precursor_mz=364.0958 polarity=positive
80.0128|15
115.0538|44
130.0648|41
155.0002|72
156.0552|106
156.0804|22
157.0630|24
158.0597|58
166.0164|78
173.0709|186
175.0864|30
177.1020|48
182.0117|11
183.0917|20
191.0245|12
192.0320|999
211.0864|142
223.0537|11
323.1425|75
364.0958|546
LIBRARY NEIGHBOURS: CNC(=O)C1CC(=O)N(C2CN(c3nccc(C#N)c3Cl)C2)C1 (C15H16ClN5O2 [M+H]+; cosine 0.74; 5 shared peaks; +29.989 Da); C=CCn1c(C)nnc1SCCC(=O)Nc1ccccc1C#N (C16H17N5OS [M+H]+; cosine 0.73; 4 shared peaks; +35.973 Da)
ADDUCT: [M+H]+
FORMULA: C19H14ClN5O
FRAGMENTS: 211.0864 C13H11N2O+; 192.0320 C9H7ClN3+; 173.0709 C10H9N2O+; 166.0164 C7H5ClN3+; 156.0552 C9H6N3+
GROUPS: nitrile; benzene ring; pyridine; aryl chloride
SMILES: N#Cc1cnc(N2CC(n3nc(-c4ccccc4)ccc3=O)C2)c(Cl)c1
INSTRUMENT: Orbitrap ID-X
COLLISION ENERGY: NCE 20/30/60 merged
